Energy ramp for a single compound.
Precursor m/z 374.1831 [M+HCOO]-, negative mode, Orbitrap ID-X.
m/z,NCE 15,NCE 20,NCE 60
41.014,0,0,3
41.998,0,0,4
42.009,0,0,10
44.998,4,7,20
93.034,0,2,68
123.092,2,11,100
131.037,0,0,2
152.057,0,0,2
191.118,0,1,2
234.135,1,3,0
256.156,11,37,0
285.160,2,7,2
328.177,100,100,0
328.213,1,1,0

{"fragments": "328.177 C17H22N5O2-, 93.034 C6H5O-", "formula": "C17H23N5O2", "smiles": "CC(Oc1ccccc1)C(=O)NCc1nnnn1C1CCCCC1"}
